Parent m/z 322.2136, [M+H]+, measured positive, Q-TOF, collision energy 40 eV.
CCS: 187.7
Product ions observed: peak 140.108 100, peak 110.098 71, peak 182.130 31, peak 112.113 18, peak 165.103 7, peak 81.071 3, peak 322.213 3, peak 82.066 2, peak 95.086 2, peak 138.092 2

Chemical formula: C17H27N3O3. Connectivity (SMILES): C1CCC(CCc2nc(C3CN4CCCCC4CO3)no2)OC1.
